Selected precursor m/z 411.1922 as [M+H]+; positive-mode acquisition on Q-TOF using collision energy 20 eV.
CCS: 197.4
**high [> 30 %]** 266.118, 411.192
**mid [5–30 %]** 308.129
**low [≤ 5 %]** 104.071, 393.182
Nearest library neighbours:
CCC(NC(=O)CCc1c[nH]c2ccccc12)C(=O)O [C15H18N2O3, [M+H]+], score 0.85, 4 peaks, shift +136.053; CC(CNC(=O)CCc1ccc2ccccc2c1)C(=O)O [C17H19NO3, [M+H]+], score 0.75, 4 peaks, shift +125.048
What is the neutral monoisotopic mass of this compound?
410.1842
Candidate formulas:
C23H26N2O5 (+1.8 ppm), C22H31ClO5 (-2.6 ppm), C22H27N4O2P (-5.5 ppm), C13H28Cl2N10O (+6.0 ppm); 124 CHNOPSFCl formulas within 10 ppm
So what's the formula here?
C23H26N2O5
Peak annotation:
308.129 C19H18NO3+; 266.118 C17H16NO2+
Inferred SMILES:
COc1ccc(-c2[nH]c3ccccc3c2CCC(=O)NC2COCC2O)c(OC)c1
